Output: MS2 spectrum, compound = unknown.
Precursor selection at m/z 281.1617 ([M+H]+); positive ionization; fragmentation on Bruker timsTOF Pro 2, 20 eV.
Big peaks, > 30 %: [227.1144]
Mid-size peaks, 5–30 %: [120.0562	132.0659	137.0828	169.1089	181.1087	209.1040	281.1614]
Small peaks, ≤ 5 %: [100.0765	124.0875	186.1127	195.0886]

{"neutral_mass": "280.1535", "precursor_ion": "C13H21N4O3+", "fragments": "227.1144 C9H15N4O3+, 169.1089 C7H13N4O+, 132.0659 C5H10NO3+", "formula": "C13H20N4O3", "rdbe": "6", "groups": "amide, methoxy, pyrrolidine", "smiles": "COC1CC(c2ncn[nH]2)N(C(=O)COCC2CC2)C1"}
